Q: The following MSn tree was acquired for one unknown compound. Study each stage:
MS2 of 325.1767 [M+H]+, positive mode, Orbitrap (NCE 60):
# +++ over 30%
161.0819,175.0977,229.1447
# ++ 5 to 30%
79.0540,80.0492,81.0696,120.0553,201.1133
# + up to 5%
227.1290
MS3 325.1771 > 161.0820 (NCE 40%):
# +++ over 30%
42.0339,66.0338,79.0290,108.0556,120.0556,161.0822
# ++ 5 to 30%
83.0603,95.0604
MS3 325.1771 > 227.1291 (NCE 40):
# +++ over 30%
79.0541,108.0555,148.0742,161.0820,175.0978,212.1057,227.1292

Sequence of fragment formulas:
C17H21N6O+ -(C9H12N2O)-> C8H9N4+
C17H21N6O+ -(C4H6N2O)-> C13H15N4+
- Which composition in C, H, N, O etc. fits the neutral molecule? C17H20N6O
- Proposed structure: C1CCN(c2cc(C)nc3ccnn23)CC1COc1ncccn1
- What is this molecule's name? 2-[(1-{5-methylpyrazolo[1,5-a]pyrimidin-7-yl}piperidin-3-yl)methoxy]pyrimidine
